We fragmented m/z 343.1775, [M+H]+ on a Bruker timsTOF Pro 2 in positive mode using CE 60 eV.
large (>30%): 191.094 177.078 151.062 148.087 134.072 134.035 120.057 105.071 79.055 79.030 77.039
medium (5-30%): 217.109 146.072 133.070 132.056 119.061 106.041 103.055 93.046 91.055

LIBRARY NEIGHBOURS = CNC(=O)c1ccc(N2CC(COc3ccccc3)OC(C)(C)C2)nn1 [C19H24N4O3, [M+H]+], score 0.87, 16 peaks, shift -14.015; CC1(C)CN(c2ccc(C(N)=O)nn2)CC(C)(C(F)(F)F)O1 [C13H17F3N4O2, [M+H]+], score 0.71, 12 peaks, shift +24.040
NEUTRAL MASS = 342.1692
CANDIDATE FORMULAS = C15H31FO3S2 (+1.0 ppm), C17H27ClN2O3 (-2.3 ppm), C9H24FN8O3P (+2.7 ppm), C18H22N4O3 (+3.0 ppm), C13H20F2N8O (-7.6 ppm); 46 CHNOPSFCl formulas within 10 ppm
FORMULA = C18H22N4O3
FRAGMENTS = 191.094 C9H11N4O+; 177.078 C8H9N4O+; 151.062 C6H7N4O+; 134.072 C7H8N3+; 120.057 C6H6N3+; 105.071 C8H9+; 79.030 C4H3N2+; 77.039 C6H5+
SMILES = CC1(C)CN(c2ccc(C(N)=O)nn2)CC(COc2ccccc2)O1
NAME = 6-[2,2-dimethyl-6-(phenoxymethyl)morpholin-4-yl]pyridazine-3-carboxamide
